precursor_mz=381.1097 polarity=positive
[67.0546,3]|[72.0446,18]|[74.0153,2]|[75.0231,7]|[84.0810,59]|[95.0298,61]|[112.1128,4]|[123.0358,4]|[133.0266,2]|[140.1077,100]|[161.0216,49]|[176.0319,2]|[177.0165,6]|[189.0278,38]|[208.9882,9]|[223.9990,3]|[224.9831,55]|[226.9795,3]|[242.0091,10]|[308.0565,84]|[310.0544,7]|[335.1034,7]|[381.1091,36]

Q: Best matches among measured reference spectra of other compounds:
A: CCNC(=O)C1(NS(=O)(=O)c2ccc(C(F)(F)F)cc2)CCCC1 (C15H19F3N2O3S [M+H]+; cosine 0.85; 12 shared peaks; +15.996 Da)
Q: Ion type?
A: [M+H]+
Q: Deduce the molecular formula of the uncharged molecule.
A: C15H19F3N2O4S
Q: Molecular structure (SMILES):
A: CCNC(=O)C1(NS(=O)(=O)c2ccc(OC(F)(F)F)cc2)CCCC1
Q: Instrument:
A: Bruker timsTOF Pro 2
Q: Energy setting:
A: stepped 20/40/60 eV
Q: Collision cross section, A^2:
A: 181.4
